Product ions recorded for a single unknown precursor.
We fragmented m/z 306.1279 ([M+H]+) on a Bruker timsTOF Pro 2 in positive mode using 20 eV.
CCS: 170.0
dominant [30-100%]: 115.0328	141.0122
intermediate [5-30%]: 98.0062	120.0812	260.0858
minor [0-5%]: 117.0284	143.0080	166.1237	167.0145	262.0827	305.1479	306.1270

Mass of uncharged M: 305.1198. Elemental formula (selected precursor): C15H20N3O2S+. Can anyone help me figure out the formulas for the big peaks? 141.0122 C5H5N2OS+, 120.0812 C8H10N+, 115.0328 C4H7N2S+. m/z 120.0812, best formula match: C8H10N+. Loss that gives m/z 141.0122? C10H15NO. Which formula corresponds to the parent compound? C15H19N3O2S. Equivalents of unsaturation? 8. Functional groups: urea, benzene ring, thiazole. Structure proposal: CCOC(CNC(=O)NCc1nccs1)c1ccccc1.
